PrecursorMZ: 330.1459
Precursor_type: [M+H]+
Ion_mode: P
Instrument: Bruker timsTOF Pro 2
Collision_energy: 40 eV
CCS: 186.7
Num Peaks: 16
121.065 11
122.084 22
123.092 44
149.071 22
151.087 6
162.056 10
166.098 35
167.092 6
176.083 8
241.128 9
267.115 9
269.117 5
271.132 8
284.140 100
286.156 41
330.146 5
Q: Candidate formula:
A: C17H19N3O4
Q: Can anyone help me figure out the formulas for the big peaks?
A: 286.156 C16H20N3O2+, 284.140 C16H18N3O2+, 123.092 C7H11N2+
Q: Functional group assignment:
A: carboxylic acid, amide, methoxy, benzene ring, imidazole
Q: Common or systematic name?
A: (2S)-2-({5H,6H,7H,8H-imidazo[1,2-a]pyridin-3-yl}formamido)-2-(3-methoxyphenyl)acetic acid
Q: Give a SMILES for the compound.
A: COc1cccc(C(NC(=O)c2cnc3n2CCCC3)C(=O)O)c1
